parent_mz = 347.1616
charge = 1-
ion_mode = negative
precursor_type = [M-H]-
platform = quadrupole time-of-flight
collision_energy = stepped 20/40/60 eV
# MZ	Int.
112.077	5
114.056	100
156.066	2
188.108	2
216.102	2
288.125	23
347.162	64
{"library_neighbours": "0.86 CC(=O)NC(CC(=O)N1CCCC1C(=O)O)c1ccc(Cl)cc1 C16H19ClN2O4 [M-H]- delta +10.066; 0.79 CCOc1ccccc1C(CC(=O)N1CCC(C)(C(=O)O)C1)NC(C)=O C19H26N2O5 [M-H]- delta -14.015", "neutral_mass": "348.1685", "formula": "C18H24N2O5", "fragments": "288.125 C16H18NO4-, 114.056 C5H8NO2-, 112.077 C6H10NO-", "groups": "carboxylic acid; amide; benzene ring; pyrrolidine", "smiles": "CCOc1ccccc1C(CC(=O)N1CCCC1C(=O)O)NC(C)=O"}
